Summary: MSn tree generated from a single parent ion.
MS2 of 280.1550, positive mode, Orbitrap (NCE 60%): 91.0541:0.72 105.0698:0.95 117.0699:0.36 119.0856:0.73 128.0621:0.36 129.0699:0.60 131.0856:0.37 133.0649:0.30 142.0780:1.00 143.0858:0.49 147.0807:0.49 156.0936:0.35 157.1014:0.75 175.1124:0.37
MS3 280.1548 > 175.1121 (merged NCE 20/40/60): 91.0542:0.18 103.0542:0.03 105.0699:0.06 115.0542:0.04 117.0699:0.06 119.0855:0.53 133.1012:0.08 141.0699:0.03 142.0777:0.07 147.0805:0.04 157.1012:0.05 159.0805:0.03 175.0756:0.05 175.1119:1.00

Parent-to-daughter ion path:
C15H22NO4+ -(C3H7NO3)-> C12H15O+
Adduct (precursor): [M+NH4]+
What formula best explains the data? C15H18O4
What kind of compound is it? Terpene lactones
Connectivity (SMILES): C=C1C(=O)OC2C1CCC(C)=C1CCC(=O)OC12C
Substance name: Psilostachyin B
